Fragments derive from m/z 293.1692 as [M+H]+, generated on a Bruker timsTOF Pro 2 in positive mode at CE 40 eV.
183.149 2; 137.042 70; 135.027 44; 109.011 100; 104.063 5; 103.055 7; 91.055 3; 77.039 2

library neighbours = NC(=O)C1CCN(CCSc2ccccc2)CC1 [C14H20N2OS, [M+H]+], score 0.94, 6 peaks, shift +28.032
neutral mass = 292.1609
candidate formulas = C11H19F3N6 (-1.4 ppm), C15H29ClOS (-2.9 ppm), C16H24N2OS (+3.4 ppm), C14H26FO3P (+5.4 ppm), C18H25ClO (+8.7 ppm); 19 CHNOPSFCl formulas within 10 ppm
formula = C16H24N2OS
smiles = NC(=O)CCC1CCCN(CCSc2ccccc2)C1
